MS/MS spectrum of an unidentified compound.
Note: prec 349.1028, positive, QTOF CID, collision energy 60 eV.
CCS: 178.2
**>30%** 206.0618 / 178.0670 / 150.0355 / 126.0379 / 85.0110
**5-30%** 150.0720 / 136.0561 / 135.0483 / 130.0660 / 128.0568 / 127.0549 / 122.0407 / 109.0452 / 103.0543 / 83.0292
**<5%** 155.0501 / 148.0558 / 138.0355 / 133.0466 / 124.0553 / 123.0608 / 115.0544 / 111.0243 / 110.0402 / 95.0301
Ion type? [M+H]+. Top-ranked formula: C17H17FN2O3S. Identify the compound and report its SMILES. Cc1nc(C)c(COC(=O)c2cc(N3CCCC3=O)ccc2F)s1.
